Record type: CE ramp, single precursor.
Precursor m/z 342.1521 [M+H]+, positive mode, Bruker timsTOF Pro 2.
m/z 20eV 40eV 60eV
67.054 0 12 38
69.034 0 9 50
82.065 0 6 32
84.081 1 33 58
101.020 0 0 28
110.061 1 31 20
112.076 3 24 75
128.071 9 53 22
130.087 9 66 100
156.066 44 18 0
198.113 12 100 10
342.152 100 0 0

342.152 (C17H22F2NO4+) rules the low-energy spectrum, and 130.087 (C6H12NO2+) rules the high-energy one.
formula: C17H21F2NO4
smiles: CC(C)C(Oc1ccc(F)cc1F)C(=O)N1CCC(C(=O)O)CC1
